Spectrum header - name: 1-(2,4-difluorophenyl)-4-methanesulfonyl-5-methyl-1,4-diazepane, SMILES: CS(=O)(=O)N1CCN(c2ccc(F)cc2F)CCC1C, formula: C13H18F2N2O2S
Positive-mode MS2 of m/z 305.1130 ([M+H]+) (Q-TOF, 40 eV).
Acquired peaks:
122.028 100 C3H8NO2S+
124.024 5
142.047 66 C7H6F2N+
156.062 25 C8H8F2N+
170.078 74 C9H10F2N+
183.073 6 C9H9F2N2+
184.085 9
263.066 10 C10H13F2N2O2S+
